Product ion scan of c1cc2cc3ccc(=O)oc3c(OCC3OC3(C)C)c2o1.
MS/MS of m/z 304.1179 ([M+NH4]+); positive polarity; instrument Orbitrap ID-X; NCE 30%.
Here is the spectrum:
{"ms2": [[57.0698,3,"C4H9+"],[65.0384,4,"C5H5+"],[67.0541,34,"C5H7+"],[85.0646,18,"C5H9O+"],[91.0540,5],[157.0285,3,"C10H5O2+"],[173.0238,5,"C10H5O3+"],[185.0235,3,"C11H5O3+"],[199.0393,7,"C12H7O3+"],[199.0757,7],[201.0186,49,"C11H5O4+"],[203.0343,100,"C11H7O4+"],[227.0709,14,"C14H11O3+"],[241.0866,3,"C15H13O3+"],[269.0818,16,"C16H13O4+"]]}
